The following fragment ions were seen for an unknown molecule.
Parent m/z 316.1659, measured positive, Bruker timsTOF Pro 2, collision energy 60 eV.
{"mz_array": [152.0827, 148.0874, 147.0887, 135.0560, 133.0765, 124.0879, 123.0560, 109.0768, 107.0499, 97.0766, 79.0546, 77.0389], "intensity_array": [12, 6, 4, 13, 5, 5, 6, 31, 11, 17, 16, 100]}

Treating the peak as [M+H]+ leaves a neutral of 316.1659 - 1.0073 = 315.1586 Da.
Elemental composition C17H21N3O3 (+1.1 ppm, RDBE 9), picked from 34 formulas within 10 ppm.
Fragment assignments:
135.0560 C7H7N2O+, loss of C10H15NO2
109.0768 C6H9N2+, loss of C11H13NO3
97.0766 C5H9N2+, loss of C12H13NO3
79.0546 C6H7+, loss of C11H15N3O3
77.0389 C6H5+, loss of C11H17N3O3; phenyl
Putative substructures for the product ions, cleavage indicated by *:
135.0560 *COC(*)c1cnn(C)c1C
109.0768 *C(*)c1cnn(C)c1C
97.0766 *c1cnn(C)c1C
79.0546 *c1ccccc1
All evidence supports C17H21N3O3 with the connectivity Cc1c(C2OCCC2NC(=O)COc2ccccc2)cnn1C.
Isomeric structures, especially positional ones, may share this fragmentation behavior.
